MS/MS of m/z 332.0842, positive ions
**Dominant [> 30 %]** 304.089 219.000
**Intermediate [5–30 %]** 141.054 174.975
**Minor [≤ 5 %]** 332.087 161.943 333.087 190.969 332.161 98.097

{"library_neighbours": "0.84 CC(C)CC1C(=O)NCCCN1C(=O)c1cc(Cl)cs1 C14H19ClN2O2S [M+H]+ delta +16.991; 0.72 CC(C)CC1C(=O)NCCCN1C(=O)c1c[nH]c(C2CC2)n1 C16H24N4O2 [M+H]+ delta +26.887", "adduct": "[M+H]+", "neutral_mass": "331.0757", "formula": "C13H18ClN3O3S", "precursor_ion": "C13H19ClN3O3S+", "name": "4-(4-chloro-3-hydroxy-1,2-thiazole-5-carbonyl)-3-(2-methylpropyl)-1,4-diazepan-2-one", "smiles": "CC(C)CC1C(=O)NCCCN1C(=O)c1snc(O)c1Cl", "instrument": "Bruker timsTOF Pro 2", "collision_energy": "20 eV", "ccs": "172.8"}
